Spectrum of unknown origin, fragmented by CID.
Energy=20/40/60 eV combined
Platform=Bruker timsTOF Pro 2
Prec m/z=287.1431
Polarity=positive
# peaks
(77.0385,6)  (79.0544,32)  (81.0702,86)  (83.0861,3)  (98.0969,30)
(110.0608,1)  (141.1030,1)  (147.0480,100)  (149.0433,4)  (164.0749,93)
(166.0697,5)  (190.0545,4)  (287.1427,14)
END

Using [M+H]+, the arithmetic 287.1431 - 1.0073 gives 286.1358 Da for M.
Of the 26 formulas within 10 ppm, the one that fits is C13H22N2O3S (+2.5 ppm, RDBE 4).
Main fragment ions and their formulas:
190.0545 C7H12NO3S+, loss of C6H11N
164.0749 C6H14NO2S+, loss of C7H9NO
147.0480 C6H11O2S+, loss of C7H12N2O
98.0969 C6H12N+, loss of C7H11NO3S
81.0702 C6H9+, loss of C7H14N2O3S
79.0544 C6H7+, loss of C7H16N2O3S
77.0385 C6H5+, loss of C7H18N2O3S
Parts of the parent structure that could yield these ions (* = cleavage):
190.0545 *C(=O)NCC1CCS(=O)(=O)CC1
164.0749 *NCC1CCS(=O)(=O)CC1
147.0480 *CC1CCS(=O)(=O)CC1
98.0969 *NC(C#C)C(C)C
The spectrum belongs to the C13H22N2O3S compound C#CC(NC(=O)NCC1CCS(=O)(=O)CC1)C(C)C.
